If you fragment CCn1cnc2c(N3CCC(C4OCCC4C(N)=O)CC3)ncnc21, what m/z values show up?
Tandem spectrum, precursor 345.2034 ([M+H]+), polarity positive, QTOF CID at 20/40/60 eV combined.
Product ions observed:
91.0547 2 C7H7+
119.0355 3 C5H3N4+
121.0515 2 C5H5N4+
136.0620 2 C5H6N5+
148.0624 21 C6H6N5+
149.0703 2 C8H9N2O+
164.0934 5 C7H10N5+
176.0934 39 C8H10N5+
190.1090 3 C9H12N5+
202.1089 2 C10H12N5+
228.1244 2 C12H14N5+
242.1402 4 C13H16N5+
260.1512 3 C13H18N5O+
328.1773 9 C17H22N5O2+
345.2043 100 C17H25N6O2+
